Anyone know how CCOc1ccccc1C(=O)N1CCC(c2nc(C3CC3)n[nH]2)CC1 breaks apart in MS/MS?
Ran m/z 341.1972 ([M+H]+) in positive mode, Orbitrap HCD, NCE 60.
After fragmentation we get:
55.018:6[C3H3O+] 65.038:4[C5H5+] 91.054:8[C7H7+] 93.033:2[C6H5O+] 93.070:21[C7H9+] 95.049:3[C6H7O+] 103.054:13[C8H7+] 121.028:67[C7H5O2+] 121.064:100[C8H9O+] 131.049:23[C9H7O+] 149.059:14[C9H9O2+]
